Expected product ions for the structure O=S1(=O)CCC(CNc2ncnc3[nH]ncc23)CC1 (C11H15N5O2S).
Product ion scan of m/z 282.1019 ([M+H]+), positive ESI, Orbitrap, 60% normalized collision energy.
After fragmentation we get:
abundant [>30%]: 81.0696 [C6H9+] | less abundant [5-30%]: 55.0540 [C4H7+],79.0539 [C6H7+],136.0616 [C5H6N5+],147.0473 [C6H11O2S+] | low abundance [<5%]: 53.0384 [C4H5+],119.0350 [C5H3N4+],135.0537 [C5H5N5+]
